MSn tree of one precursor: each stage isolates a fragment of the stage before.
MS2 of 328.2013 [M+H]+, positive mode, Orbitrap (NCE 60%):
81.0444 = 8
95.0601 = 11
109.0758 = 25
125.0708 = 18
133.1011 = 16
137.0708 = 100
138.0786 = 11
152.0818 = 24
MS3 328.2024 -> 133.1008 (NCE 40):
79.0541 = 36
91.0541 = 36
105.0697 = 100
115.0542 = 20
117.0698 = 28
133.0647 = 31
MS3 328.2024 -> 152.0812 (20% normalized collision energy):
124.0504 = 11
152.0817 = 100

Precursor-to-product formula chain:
C19H26N3O2+ -(C9H13N3O2)-> C10H13+
C19H26N3O2+ -(C12H16O)-> C7H10N3O+
- Which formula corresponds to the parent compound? C19H25N3O2
- Structure, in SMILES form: c12ncc(CNC(=O)CCc3ccc(C(C)C)cc3)n1CCOC2
